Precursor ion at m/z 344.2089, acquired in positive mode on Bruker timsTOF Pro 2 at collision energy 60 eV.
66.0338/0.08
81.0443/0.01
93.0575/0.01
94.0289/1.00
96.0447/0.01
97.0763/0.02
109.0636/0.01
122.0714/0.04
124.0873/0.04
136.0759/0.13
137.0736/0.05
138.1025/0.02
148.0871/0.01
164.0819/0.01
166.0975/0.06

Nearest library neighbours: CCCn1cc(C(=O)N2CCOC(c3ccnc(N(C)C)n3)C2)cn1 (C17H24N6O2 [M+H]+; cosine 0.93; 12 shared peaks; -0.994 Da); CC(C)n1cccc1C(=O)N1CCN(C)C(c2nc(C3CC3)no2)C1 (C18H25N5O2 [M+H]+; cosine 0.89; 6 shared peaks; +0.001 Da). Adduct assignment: [M+H]+. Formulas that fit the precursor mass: C9H27FN9O2P (+2.0 ppm), C18H25N5O2 (+2.3 ppm), C14H30FNO7 (+2.9 ppm), C15H26F5N3 (-8.9 ppm); 28 CHNOPSFCl formulas within 10 ppm. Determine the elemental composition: C18H25N5O2. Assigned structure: CC(C)n1cccc1C(=O)N1CCOC(c2ccnc(N(C)C)n2)C1. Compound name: N,N-dimethyl-4-{4-[1-(propan-2-yl)-1H-pyrrole-2-carbonyl]morpholin-2-yl}pyrimidin-2-amine.
